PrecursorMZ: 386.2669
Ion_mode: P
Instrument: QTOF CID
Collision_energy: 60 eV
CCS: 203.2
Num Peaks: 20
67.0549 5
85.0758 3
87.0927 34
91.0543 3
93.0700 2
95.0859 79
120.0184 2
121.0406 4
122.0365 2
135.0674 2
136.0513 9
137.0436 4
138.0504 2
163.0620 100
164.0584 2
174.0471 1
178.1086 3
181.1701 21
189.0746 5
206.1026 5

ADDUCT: [M+H]+
FORMULA: C20H31N7O
FRAGMENTS: 206.1026 C9H12N5O+; 181.1701 C11H21N2+; 163.0620 C7H7N4O+; 95.0859 C7H11+; 87.0927 C4H11N2+
GROUPS: secondary amine; tertiary amine; urea; piperazine; pyrimidine
SMILES: O=C(Nc1cnc(N2CCNCC2)nc1)N1CCN(C2CC3CCC2C3)CC1
